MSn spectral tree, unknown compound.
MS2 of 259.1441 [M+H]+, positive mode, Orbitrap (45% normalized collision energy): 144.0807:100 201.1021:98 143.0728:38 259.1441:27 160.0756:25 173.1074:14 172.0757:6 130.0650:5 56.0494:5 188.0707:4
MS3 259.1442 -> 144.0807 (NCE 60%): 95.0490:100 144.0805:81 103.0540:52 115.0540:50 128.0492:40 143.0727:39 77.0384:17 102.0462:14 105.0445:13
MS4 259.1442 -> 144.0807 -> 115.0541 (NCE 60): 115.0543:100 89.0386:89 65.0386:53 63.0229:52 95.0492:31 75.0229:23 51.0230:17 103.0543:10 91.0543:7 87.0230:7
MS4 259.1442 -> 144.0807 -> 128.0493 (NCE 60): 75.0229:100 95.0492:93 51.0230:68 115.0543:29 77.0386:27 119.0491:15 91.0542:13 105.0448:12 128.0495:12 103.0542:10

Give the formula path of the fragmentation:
C15H19N2O2+ -(C5H9NO2)-> C10H10N+ -(CH3N)-> C9H7+
C15H19N2O2+ -(C5H9NO2)-> C10H10N+ -(CH4)-> C9H6N+
Question: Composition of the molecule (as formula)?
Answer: C15H18N2O2
Question: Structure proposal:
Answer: Cc1cc(C(=O)N(C)C(C)CO)c2ccccc2n1
